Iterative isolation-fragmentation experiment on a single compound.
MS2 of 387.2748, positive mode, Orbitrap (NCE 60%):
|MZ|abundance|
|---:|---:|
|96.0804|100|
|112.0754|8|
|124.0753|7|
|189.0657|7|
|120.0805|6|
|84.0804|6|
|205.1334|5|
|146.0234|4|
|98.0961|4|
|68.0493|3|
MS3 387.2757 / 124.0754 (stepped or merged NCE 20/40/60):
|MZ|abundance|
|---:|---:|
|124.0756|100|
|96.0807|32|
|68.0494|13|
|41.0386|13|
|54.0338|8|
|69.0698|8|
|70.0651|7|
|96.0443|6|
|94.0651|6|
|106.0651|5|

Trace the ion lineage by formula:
C22H35N4O2+, minus C15H25N3O gives C7H10NO+
Which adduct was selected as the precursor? [M+H]+
Q: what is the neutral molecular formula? C22H34N4O2
Which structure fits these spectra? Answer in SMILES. CCN(CC)C(=O)c1cccc(NC(=O)CN2CCCC(N3CCCC3)C2)c1
